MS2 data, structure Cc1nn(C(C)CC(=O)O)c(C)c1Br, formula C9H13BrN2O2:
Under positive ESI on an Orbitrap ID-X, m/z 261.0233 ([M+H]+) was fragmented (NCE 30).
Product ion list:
69.0334:100 174.9866:63 243.0127:15 201.0022:13 261.0231:11 87.0439:9 43.0178:4 96.0681:2 41.0386:2
